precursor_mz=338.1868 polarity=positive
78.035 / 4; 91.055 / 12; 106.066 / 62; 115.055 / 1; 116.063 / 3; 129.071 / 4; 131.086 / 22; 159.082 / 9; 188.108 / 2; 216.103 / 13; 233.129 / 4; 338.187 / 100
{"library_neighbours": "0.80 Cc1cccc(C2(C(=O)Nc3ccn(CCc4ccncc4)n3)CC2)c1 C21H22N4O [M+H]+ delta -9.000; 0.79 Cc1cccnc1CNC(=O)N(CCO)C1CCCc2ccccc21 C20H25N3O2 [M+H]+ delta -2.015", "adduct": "[M+H]+", "candidate_formulas": "C11H25FN7O2P (+1.1 ppm), C20H23N3O2 (+1.5 ppm), C10H21F2N9O2 (+2.7 ppm), C12H28ClN7S (-6.0 ppm), C18H22F3N3 (+8.7 ppm); 30 CHNOPSFCl formulas within 10 ppm", "formula": "C20H23N3O2", "smiles": "CN1CCC(Cc2ccccc2)(C(=O)NCCc2ccccn2)C1=O", "instrument": "Bruker timsTOF Pro 2", "collision_energy": "20/40/60 eV combined", "ccs": "177.7"}
